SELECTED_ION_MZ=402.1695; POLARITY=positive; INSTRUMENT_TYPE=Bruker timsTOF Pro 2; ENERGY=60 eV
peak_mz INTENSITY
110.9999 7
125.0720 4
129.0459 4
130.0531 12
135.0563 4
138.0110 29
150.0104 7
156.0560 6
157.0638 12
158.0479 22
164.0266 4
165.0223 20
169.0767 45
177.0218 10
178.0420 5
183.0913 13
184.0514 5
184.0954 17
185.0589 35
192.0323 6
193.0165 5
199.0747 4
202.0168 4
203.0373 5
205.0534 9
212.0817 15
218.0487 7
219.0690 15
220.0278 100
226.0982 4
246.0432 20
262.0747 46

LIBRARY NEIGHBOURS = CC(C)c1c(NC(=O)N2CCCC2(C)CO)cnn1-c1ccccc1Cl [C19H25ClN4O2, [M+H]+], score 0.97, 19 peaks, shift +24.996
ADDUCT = [M+H]+
FORMULA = C20H24ClN5O2
FRAGMENTS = 262.0747 C13H13ClN3O+, 246.0432 C12H9ClN3O+, 220.0278 C10H7ClN3O+, 219.0690 C12H12ClN2+, 212.0817 C12H10N3O+, 183.0913 C12H11N2+, 177.0218 C9H6ClN2+, 169.0767 C11H9N2+
SMILES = CC(C)c1c(NC(=O)N2CC(=O)N(CC3CC3)C2)cnn1-c1ccccc1Cl
